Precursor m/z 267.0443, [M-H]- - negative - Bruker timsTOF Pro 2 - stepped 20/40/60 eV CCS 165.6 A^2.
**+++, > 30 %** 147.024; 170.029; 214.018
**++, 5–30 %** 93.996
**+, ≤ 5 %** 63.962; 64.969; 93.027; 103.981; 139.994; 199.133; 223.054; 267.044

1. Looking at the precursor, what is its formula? C11H11N2O4S-
2. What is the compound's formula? C11H12N2O4S
3. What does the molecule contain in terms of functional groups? carboxylic acid; nitrile; sulfonamide; benzene ring
4. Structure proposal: CN(CCC#N)S(=O)(=O)c1cccc(C(=O)O)c1
5. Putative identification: 3-[(2-cyanoethyl)(methyl)sulfamoyl]benzoic acid
